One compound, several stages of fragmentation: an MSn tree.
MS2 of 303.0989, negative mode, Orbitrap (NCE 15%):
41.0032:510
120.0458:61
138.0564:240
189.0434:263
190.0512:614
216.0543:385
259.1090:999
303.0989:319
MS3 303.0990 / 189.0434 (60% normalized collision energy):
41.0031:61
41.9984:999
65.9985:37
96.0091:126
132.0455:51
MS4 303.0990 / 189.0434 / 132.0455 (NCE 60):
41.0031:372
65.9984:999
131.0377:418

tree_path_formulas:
C15H15N2O5-, minus C5H8NO2 gives C10H7NO3-, minus C2HO2 gives C8H6NO-
- Which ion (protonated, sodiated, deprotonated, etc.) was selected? [M-H]-
- Anyone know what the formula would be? C15H16N2O5
- Write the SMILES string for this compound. CC(C)c1cc(C(=O)N2CCc3occc3C2C(=O)O)on1
